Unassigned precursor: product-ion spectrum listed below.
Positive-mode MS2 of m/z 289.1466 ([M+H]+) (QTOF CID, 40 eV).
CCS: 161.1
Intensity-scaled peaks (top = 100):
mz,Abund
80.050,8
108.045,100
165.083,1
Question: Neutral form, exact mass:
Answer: 288.1386
Question: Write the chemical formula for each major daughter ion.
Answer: 108.045 C6H6NO+
Question: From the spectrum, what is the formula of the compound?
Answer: C15H17FN4O
Question: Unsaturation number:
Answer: 9
Question: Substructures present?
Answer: amide; pyridine; piperazine; aryl fluoride
Question: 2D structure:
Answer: Cn1cccc1C(=O)N1CCN(c2ccc(F)cn2)CC1
